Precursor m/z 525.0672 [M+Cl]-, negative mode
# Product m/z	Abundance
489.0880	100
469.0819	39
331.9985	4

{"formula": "C23H21Cl2FN4O3", "precursor_ion": "C23H21Cl3FN4O3-", "fragments": "489.0880 C23H20Cl2FN4O3-; 469.0819 C23H19Cl2N4O3-; 331.9985 C15H8Cl2N3O2-", "class": "Organoheterocyclic compounds > Diazanaphthalenes > Benzodiazines", "smiles": "C=CC(=O)N1CCC(Oc2cc3c(Nc4ccc(Cl)c(Cl)c4F)ncnc3cc2OC)CC1", "name": "Poziotinib", "instrument": "Orbitrap ID-X", "collision_energy": "20% (normalized)"}
